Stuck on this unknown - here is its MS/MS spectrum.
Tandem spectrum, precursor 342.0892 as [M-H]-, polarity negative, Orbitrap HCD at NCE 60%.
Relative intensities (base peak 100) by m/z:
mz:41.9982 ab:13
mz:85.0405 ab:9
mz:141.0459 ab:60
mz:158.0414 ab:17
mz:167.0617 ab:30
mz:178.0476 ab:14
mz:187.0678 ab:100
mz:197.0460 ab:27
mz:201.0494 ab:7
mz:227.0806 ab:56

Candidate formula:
C15H16F3N3OS
SMILES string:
O=C(NCCc1c(C(F)(F)F)[nH]c2ccccc12)C1CSCN1
